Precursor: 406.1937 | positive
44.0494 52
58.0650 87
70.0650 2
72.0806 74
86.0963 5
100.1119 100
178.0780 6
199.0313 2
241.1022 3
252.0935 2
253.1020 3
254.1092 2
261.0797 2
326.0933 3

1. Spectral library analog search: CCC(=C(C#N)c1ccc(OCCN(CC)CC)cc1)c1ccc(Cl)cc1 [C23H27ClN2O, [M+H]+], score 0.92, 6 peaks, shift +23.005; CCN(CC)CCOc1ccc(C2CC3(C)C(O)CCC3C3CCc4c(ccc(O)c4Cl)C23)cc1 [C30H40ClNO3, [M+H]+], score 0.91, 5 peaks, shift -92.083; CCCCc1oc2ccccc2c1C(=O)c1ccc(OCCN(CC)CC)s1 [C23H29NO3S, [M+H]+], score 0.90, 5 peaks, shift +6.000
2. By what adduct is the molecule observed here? [M+H]+
3. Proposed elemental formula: C26H28ClNO
4. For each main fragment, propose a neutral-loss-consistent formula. 178.0780 C14H10+; 100.1119 C6H14N+; 72.0806 C4H10N+; 58.0650 C3H8N+; 44.0494 C2H6N+
5. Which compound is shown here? Enclomiphene
6. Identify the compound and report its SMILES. CCN(CC)CCOc1ccc(C(=C(Cl)c2ccccc2)c2ccccc2)cc1
7. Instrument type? Orbitrap ID-X
8. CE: NCE 60
